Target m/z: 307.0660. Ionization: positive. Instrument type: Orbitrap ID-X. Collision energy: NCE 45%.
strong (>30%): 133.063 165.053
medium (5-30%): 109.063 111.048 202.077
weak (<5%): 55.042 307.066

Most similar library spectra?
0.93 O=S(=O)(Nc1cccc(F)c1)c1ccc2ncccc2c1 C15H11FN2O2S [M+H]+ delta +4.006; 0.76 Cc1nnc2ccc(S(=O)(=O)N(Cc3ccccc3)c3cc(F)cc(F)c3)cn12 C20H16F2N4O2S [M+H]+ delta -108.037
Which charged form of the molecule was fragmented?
[M+H]+
Formulas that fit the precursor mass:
C13H11FN4O2S (+0.2 ppm), C9H16F2O7S (+0.8 ppm), C9H14ClF3N2O4 (-2.3 ppm), C10H12F2N4O3S (-3.6 ppm), C8H6F4N8O (-4.4 ppm); 35 CHNOPSFCl formulas within 5 ppm
Neutral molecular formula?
C13H11FN4O2S
RDBE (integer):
10
SMILES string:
Cc1nnc2ccc(S(=O)(=O)Nc3ccc(F)cc3)cn12
